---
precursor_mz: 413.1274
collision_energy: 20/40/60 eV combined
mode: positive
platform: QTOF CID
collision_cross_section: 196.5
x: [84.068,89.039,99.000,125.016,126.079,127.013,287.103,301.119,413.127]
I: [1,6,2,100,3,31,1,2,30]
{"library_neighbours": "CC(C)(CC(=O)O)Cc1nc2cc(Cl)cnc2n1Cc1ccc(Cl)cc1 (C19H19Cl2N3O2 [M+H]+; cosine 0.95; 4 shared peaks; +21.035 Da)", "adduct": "[M+H]+", "formula": "C22H21ClN2O4", "fragments": "125.016 C7H6Cl+; 89.039 C7H5+", "diagnostic_ions": "125.016 = chlorobenzyl", "smiles": "O=C(COc1ccc2ccc(=O)oc2c1)N1CCN(Cc2ccc(Cl)cc2)CC1", "name": "7-(2-{4-[(4-chlorophenyl)methyl]piperazin-1-yl}-2-oxoethoxy)-2H-chromen-2-one"}
